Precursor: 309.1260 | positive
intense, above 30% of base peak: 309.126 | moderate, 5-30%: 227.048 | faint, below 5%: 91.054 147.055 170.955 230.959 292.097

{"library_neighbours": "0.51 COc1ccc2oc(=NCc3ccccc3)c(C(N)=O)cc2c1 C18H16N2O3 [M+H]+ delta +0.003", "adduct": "[M+H]+", "candidate_formulas": "C13H22F2N2S2 (-1.7 ppm), C15H20N2O3S (-2.4 ppm), C8H17FN8O2S (+2.6 ppm), C8H20N8OS2 (-4.6 ppm); 21 CHNOPSFCl formulas within 5 ppm", "formula": "C15H20N2O3S", "precursor_ion": "C15H21N2O3S+", "fragments": "227.048 C9H11N2O3S+", "smiles": "O=C(c1cccnc1)N1CC(S(=O)(=O)C2CCCCC2)C1", "instrument": "Orbitrap ID-X", "collision_energy": "NCE 20"}
